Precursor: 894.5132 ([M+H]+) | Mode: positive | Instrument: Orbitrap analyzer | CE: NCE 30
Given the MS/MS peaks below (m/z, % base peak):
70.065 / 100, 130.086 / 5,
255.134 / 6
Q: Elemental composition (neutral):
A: C50H67N7O8
Q: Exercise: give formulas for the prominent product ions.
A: 255.134 C12H19N2O4+, 130.086 C6H12NO2+, 70.065 C4H8N+
Q: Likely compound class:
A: Organic acids and derivatives > Carboxylic acids and derivatives > Amino acids, peptides, and analogues
Q: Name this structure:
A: Ombitasvir
Q: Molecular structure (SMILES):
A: COC(=O)NC(C(=O)N1CCCC1C(=O)Nc1ccc(C2CCC(c3ccc(NC(=O)C4CCCN4C(=O)C(NC(=O)OC)C(C)C)cc3)N2c2ccc(C(C)(C)C)cc2)cc1)C(C)C
